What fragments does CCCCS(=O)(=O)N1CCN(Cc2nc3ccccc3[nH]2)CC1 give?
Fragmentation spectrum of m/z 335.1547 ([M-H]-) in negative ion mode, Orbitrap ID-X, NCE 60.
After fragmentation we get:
63.9621 204
79.9808 227
85.0768 142
130.0534 940
136.0435 241
172.0879 186
205.1015 158
215.1301 1000
